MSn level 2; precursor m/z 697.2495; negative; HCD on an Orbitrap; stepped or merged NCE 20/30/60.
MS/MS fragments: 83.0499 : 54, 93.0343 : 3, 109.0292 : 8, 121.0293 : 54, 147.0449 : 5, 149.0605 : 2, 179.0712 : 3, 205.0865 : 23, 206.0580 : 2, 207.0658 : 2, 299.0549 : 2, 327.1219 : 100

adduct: [M-H]-
neutral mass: 698.2575
formula: C36H42O14
fragments: 327.1219 C19H19O5-; 121.0293 C7H5O2-; 83.0499 C5H7O-
smiles: COc1ccc(C=CC(=O)OCC2OC(OC(CCc3ccc(O)c(O)c3)CC(=O)CCc3ccc(O)c(O)c3)C(O)C(O)C2O)cc1OC
